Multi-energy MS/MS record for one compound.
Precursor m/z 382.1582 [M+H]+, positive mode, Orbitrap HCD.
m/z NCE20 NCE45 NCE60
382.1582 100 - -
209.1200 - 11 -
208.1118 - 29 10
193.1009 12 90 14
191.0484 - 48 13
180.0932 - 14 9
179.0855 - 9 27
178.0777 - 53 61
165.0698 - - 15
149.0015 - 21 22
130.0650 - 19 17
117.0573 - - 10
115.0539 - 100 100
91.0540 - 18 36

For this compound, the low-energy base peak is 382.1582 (C21H24N3O2S+) and the high-energy base peak is 115.0539 (C9H7+).
What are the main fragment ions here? 209.1200 C15H15N+; 208.1118 C15H14N+; 193.1009 C15H13+; 180.0932 C14H12+; 179.0855 C14H11+; 178.0777 C14H10+; 165.0698 C13H9+; 130.0650 C9H8N+. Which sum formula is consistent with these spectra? C21H23N3O2S. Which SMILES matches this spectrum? CC(C)n1cnc(S(=O)(=O)N2Cc3ccccc3C(c3ccccc3)C2)c1. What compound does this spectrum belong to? 4-phenyl-2-{[1-(propan-2-yl)-1H-imidazol-4-yl]sulfonyl}-1,2,3,4-tetrahydroisoquinoline.
